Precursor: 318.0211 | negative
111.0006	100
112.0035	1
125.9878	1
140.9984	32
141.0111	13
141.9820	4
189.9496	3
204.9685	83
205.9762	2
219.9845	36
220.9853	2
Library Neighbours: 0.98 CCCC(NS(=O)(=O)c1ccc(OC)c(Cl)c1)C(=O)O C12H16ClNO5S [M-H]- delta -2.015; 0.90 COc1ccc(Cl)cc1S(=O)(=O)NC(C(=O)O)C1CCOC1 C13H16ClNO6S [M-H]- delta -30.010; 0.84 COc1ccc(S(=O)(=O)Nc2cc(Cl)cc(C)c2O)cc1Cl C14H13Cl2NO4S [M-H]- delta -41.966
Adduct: [M-H]-
Candidate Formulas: C12H14ClNO5S (+0.8 ppm), C11H14NO6PS (+1.4 ppm), C12H7FN5O3P (+4.1 ppm), C16H11F2NS2 (-5.4 ppm); 82 CHNOPSFCl formulas within 10 ppm
Formula: C12H14ClNO5S
Fragments: 219.9845 C7H7ClNO3S-; 141.0111 C7H6ClO-; 111.0006 C6H4Cl-
Groups: carboxylic acid; methoxy; sulfonamide; benzene ring; aryl chloride
Name: 2-(3-chloro-4-methoxybenzenesulfonamido)pent-4-enoic acid
Smiles: C(=C)CC(NS(=O)(=O)c1ccc(OC)c(Cl)c1)C(=O)O
Instrument: Bruker timsTOF Pro 2
Collision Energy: 40 eV
Ccs: 169.5
